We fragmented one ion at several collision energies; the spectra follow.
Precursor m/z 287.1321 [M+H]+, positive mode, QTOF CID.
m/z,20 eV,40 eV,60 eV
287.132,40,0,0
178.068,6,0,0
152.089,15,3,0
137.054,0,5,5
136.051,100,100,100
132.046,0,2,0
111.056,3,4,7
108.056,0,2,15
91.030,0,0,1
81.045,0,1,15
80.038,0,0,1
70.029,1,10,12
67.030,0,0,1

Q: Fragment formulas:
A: 152.089 C6H12F2NO+, 70.029 C3H4NO+
Q: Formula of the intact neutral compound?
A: C12H16F2N4O2
Q: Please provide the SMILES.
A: Cc1nnccc1NC(=O)N1CCOCC1CC(F)F
